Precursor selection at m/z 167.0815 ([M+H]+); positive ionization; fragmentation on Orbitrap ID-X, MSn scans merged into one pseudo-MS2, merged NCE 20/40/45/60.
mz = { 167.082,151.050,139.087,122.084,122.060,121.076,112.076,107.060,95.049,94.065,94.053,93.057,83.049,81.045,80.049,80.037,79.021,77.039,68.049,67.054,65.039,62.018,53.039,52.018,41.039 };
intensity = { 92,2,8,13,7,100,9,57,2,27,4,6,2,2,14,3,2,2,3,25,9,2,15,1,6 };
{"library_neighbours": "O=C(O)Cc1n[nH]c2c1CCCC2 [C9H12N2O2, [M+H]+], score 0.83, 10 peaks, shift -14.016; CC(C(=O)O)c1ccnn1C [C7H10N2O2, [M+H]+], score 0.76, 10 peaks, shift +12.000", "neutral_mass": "166.0742", "candidate_formulas": "C8H10N2O2 (0.0 ppm)", "formula": "C8H10N2O2", "fragments": "139.087 C7H11N2O+; 122.084 C7H10N2+; 121.076 C7H9N2+; 107.060 C6H7N2+; 53.039 C4H5+", "rdbe": "5", "smiles": "CC(C)(C(=O)O)c1cncnc1"}
